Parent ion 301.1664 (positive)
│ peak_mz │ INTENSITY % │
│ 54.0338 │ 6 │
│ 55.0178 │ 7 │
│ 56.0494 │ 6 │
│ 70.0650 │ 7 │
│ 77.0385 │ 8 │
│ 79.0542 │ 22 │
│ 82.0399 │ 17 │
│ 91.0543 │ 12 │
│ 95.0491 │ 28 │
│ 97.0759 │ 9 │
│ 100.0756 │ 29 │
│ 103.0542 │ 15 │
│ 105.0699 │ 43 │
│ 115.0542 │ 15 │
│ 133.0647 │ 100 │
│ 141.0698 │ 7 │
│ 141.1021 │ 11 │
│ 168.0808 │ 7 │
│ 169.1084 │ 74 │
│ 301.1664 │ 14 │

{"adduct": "[M+H]+", "candidate_formulas": "C10H26Cl2N6 (-1.6 ppm), C16H20N4O2 (+1.7 ppm), C8H24N6O4S (+3.8 ppm); 13 CHNOPSFCl formulas within 5 ppm", "formula": "C16H20N4O2", "rdbe": "9", "smiles": "OC1c2ccccc2CC1n1cc(CN2CCOCC2)nn1", "instrument": "Orbitrap ID-X, MSn scans merged into one pseudo-MS2", "collision_energy": "merged NCE 20/30/40/60"}
